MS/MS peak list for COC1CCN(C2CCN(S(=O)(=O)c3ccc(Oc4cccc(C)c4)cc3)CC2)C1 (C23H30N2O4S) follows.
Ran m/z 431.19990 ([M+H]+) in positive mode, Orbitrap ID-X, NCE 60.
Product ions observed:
70.06500:13[C4H8N+] 82.06502:9[C5H8N+] 143.08546:8[C11H11+] 153.06984:14[C12H9+] 155.08538:100[C12H11+] 165.06985:7[C13H9+] 168.05691:21[C12H8O+] 183.08050:8[C13H11O+] 199.07527:45 201.09098:18 211.08651:61 247.04211:27[C13H11O3S+]
